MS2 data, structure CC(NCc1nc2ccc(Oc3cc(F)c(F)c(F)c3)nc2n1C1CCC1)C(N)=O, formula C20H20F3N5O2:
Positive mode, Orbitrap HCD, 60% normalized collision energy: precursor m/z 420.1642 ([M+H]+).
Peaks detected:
- strong [30-100%]: 55.0542 [C4H7+]	184.0873 [C11H10N3+]	185.0951	202.0978 [C11H12N3O+]	278.0545 [C13H7F3N3O+]	332.1012 [C17H13F3N3O+]
- medium [5-30%]: 304.0701 [C15H9F3N3O+]	316.0699 [C16H9F3N3O+]
